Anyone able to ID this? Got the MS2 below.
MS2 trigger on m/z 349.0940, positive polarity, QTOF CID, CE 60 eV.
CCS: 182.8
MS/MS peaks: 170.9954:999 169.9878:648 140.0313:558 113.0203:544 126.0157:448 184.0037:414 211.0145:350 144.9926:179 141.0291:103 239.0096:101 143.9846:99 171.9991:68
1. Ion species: [M+H]+
2. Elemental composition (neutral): C16H14F2N4OS
3. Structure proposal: c1c(F)cc(F)cc1Nc1nc(C(=O)NC2CCC(C#N)C2)cs1
4. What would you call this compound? rac-N-[(1R,3S)-3-cyanocyclopentyl]-2-[(3,5-difluorophenyl)amino]-1,3-thiazole-4-carboxamide
